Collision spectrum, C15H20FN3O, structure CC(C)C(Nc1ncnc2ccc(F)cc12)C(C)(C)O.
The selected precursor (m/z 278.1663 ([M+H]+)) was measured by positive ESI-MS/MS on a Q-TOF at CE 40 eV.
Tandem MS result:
97.1013 | 6
146.0404 | 2
147.0360 | 23
150.0718 | 2
163.0675 | 55
164.0624 | 100
175.0673 | 3
176.0653 | 17
177.0832 | 29
190.0785 | 63
191.0984 | 16
201.0832 | 6
202.0791 | 9
218.1100 | 19
260.1564 | 3
